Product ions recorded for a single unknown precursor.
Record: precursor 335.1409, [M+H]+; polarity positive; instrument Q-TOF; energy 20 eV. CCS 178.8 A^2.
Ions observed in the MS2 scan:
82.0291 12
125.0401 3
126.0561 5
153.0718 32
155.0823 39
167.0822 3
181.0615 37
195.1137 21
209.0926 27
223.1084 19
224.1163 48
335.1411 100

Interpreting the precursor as [M+H]+ gives M = 335.1409 - 1.0073, i.e. 334.1336 Da.
We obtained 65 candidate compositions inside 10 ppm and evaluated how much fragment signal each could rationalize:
C14H20F2N2O5 -1.2 ppm, 100%
C17H19FN2O4 +2.2 ppm, 100%
C13H18N8OS +3.6 ppm, 100%
C17H22N2O3S -4.5 ppm, 100%
C20H18N2O3 +5.6 ppm, 100%
The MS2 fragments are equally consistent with C17H19FN2O4 and with C20H18N2O3; C17H19FN2O4 is the formula (+2.2 ppm, RDBE 9).
With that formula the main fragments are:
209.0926 C10H13N2O3+, loss of C7H7FO
153.0718 C9H10FO+, loss of C8H10N2O3
82.0291 C4H4NO+, loss of C13H16FNO3
Bond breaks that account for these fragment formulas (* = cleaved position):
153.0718 *C(CC)Oc1ccccc1F
Structure: CCC(Oc1ccccc1F)C(=O)N1CC(c2cc(CO)on2)C1 (C17H19FN2O4).
Stereochemistry: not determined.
